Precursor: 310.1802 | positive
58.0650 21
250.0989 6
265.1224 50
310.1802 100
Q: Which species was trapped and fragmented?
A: [M]+
Q: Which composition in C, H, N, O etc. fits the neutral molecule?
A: C20H24NO2+
Q: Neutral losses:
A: C2H7N (dimethylamine or ethylamine) to 265.1224
Q: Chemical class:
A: Alkaloids and derivatives / Aporphines
Q: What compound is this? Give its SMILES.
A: COc1cc2c3c(c1OC)-c1ccccc1CC3[N+](C)(C)CC2
Q: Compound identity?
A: N-Methylnuciferine
Q: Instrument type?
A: Orbitrap ID-X
Q: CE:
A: 20% (normalized)
